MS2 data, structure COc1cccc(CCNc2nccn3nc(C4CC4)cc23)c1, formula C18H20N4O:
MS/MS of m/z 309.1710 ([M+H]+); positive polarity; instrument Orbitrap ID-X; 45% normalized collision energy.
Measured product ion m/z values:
small, ≤ 5 %	79.0538,103.0538
medium, 5–30 %	120.0564,175.0977,187.0977,309.1719
large, > 30 %	105.0694,135.0801
